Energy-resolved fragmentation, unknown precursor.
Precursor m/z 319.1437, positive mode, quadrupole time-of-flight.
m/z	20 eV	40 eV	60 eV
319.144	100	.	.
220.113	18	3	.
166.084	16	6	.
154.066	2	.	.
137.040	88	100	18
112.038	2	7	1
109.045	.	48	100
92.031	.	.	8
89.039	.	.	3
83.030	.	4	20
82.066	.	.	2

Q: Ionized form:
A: [M+H]+
Q: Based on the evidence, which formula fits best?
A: C15H18F4N2O
Q: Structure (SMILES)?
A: Cc1ccc(F)cc1C(=O)NC1CCN(CC(F)(F)F)CC1
